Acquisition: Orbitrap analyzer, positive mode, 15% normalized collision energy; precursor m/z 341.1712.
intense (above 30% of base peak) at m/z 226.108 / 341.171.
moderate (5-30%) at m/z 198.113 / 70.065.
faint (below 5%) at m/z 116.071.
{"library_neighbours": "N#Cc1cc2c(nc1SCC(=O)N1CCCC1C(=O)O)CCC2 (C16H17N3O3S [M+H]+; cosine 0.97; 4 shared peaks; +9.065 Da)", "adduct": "[M+H]+", "neutral_mass": "340.1634", "candidate_formulas": "C12H20F4N6O (+1.3 ppm), C16H24N2O6 (+1.4 ppm), C9H22ClFN10O (-3.3 ppm), C18H29O2PS (+3.9 ppm); 25 CHNOPSFCl formulas within 5 ppm", "formula": "C16H24N2O6", "fragments": "226.108 C11H16NO4+; 198.113 C10H16NO3+; 70.065 C4H8N+", "class": "Organic acids and derivatives > Carboxylic acids and derivatives > Amino acids, peptides, and analogues", "smiles": "O=C(O)C1CCCN1C(=O)CCCCC(=O)N1CCCC1C(=O)O", "name": "Miridesap"}
